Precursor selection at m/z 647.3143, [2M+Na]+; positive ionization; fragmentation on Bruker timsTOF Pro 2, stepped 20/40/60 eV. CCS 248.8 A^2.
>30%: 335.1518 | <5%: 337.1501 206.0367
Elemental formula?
C14H24N4O2S
Translate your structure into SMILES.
CC(C)c1nnc(CNC(=O)NC(C)C2CCOCC2)s1
